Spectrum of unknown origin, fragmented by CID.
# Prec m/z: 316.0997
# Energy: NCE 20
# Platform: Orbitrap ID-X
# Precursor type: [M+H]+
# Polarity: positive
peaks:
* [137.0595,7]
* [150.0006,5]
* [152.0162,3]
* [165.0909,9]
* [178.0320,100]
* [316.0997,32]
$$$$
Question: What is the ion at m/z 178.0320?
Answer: C9H8NOS+
Question: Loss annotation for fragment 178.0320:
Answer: C8H10O2
Question: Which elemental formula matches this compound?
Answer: C17H17NO3S
Question: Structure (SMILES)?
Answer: CCOc1ccc(OCCSc2nc3ccccc3o2)cc1
